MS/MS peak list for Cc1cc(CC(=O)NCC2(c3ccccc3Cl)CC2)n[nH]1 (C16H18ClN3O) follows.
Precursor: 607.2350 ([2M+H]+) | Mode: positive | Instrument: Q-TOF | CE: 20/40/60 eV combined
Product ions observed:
304.1214,100% C16H19ClN3O+|123.0552,29% C6H7N2O+|165.0472,26% C10H10Cl+|95.0607,22% C5H7N2+|140.0822,22% C6H10N3O+|182.0729,19% C10H13ClN+|129.0696,6% C10H9+|130.0780,6% C10H10+
CCS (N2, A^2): 236.0
